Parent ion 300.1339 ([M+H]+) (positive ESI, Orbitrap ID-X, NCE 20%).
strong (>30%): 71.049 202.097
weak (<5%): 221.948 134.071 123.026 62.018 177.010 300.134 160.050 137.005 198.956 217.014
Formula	C16H17N3O3
Smiles	O=C(Nc1cccc(-c2noc(C3CCCO3)n2)c1)C1CC1
